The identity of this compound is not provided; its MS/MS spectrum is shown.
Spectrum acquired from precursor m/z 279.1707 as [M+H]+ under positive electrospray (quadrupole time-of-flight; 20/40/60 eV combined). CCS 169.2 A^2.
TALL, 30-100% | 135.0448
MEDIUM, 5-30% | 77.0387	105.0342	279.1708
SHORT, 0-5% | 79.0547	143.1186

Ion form [M+H]+; neutral M computed as 279.1707 - 1.0073 = 278.1634.
Q: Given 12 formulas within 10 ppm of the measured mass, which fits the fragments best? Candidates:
C8H22N8OS -1.1 ppm, 6%
C15H22N2O3 +1.4 ppm, 100%
C9H23N6O2P +5.1 ppm, 6%
C8H19FN8O2 +6.9 ppm, 6%
C13H19FN6 -7.5 ppm, 15%
Fragment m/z 135.0448 (C8H7O2+) is derivable from C15H22N2O3 only; C13H19FN6 lacks the atoms for it.
Selected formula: C15H22N2O3 (error +1.4 ppm, RDBE 6).
Sub-formulas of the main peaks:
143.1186 C7H15N2O+, loss of C8H8O2
135.0448 C8H7O2+, loss of C7H16N2O; methylenedioxybenzyl or methoxybenzoyl
105.0342 C7H5O+, loss of C8H18N2O2
79.0547 C6H7+, loss of C9H16N2O3
77.0387 C6H5+, loss of C9H18N2O3; phenyl
Product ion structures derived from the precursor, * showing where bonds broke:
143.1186 *N1CCN(CCOC)CC1
135.0448 *Cc1ccc2c(c1)OCO2
The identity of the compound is O1COc2cc(CN3CCN(CCOC)CC3)ccc21, formula C15H22N2O3.
